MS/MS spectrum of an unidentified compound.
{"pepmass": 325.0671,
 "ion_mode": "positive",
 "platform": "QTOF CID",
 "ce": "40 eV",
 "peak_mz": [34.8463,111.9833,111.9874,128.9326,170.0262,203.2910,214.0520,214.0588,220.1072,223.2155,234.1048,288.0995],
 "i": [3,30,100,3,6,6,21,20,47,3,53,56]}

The [M+H]+ assignment implies a neutral mass of 325.0671 - 1.0073 = 324.0598 Da.
Mass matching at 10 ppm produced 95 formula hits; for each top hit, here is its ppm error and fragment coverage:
C10H12F3N4O3P -0.3 ppm, 64%
C11H12ClF3N4O2 -0.8 ppm, 64%
C14H16N2O3S2 -1.3 ppm, 64%
Coverage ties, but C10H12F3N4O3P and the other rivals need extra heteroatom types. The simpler C14H16N2O3S2 is right (-1.3 ppm; RDBE 8).
Consistent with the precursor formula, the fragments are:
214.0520 C9H12NO3S+, loss of C5H5NS
111.9833 C4H2NOS+, loss of C10H15NO2S
The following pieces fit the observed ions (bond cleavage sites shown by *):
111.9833 *C(=O)c1cscn1
All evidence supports C14H16N2O3S2 with the connectivity CCN(C(=O)c1cscn1)c1ccccc1S(=O)(=O)CC.
